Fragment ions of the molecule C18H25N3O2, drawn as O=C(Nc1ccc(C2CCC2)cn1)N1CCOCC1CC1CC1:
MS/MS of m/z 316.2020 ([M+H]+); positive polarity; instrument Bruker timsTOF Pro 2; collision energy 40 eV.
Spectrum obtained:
86.061 21 C4H8NO+
104.050 6 C7H6N+
140.108 2 C8H14NO+
142.123 4 C8H16NO+
147.056 97 C8H7N2O+
175.087 100 C10H11N2O+
190.098 2 C10H12N3O+
Ion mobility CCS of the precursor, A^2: 180.1
